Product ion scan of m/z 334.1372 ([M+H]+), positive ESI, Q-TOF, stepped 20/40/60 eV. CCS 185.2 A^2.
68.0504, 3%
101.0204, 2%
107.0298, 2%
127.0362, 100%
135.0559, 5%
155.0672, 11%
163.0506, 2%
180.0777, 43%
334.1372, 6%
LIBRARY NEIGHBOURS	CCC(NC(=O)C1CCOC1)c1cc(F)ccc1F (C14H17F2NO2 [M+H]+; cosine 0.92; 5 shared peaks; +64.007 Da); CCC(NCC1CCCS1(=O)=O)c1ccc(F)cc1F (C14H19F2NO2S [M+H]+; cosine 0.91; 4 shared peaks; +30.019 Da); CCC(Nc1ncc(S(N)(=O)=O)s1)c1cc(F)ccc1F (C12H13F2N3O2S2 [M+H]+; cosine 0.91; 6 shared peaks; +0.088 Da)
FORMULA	C17H17F2N3O2
FRAGMENTS	180.0777 C8H10N3O2+; 155.0672 C9H9F2+; 127.0362 C7H5F2+
NAME	2-cyclopropyl-N-[1-(2,5-difluorophenyl)propyl]-6-oxo-1,6-dihydropyrimidine-4-carboxamide
SMILES	CCC(NC(=O)c1cc(=O)[nH]c(C2CC2)n1)c1cc(F)ccc1F
